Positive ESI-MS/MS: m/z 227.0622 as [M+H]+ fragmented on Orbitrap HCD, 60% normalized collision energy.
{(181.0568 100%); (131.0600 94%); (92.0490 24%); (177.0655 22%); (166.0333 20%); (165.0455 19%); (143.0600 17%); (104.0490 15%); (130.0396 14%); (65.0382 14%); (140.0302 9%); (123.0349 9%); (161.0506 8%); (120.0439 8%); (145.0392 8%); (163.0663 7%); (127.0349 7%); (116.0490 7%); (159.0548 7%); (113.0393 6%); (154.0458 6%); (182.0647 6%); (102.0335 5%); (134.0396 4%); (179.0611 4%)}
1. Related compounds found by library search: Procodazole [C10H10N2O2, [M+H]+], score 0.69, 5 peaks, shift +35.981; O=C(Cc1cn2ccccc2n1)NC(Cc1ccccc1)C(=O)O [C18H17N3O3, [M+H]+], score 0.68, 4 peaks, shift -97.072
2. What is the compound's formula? C10H8F2N2O2
3. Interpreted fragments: 181.0568 C9H7F2N2+; 166.0333 C8H4F2N2+; 131.0600 C8H7N2+
4. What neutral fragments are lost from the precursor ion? CH2O2 (formic acid (or H2O + CO)) to 181.0568
5. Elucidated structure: c1ccc2c(c1)nc(C(F)(F)C(=O)O)n2C
